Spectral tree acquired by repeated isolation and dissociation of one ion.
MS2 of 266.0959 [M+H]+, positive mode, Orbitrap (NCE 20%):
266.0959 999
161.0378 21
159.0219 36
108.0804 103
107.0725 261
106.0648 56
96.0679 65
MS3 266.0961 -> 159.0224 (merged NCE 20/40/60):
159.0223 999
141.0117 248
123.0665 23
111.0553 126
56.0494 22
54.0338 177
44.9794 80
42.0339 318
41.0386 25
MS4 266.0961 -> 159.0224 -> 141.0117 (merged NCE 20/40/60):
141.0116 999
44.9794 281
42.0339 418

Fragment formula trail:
C12H16N3O2S+ -(C7H9N)-> C5H7N2O2S+ -(H2O)-> C5H5N2OS+
FORMULA: C12H15N3O2S
SMILES: c1ccccc1N(C)S(=O)(=O)c1c(C)n[nH]c1C
